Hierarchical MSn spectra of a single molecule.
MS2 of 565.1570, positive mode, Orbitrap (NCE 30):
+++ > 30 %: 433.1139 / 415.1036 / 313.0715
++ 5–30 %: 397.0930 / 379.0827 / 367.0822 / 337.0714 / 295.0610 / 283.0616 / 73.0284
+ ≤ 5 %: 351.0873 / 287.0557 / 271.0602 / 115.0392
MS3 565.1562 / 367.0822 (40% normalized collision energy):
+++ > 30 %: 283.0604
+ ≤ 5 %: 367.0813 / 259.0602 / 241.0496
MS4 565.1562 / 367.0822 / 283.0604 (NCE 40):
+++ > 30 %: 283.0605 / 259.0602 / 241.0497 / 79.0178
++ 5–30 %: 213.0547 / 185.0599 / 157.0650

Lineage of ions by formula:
C26H29O14+, minus C6H14O7 gives C20H15O7+, minus C4H4O2 gives C16H11O5+
Q: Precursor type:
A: [M+H]+
Q: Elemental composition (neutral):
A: C26H28O14
Q: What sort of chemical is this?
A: Isoflavonoid C-glycosides
Q: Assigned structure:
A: O=c1c(-c2ccc(O)cc2)coc2c(C3OC(CO)C(O)C(OC4OCC(O)C(O)C4O)C3O)c(O)cc(O)c12
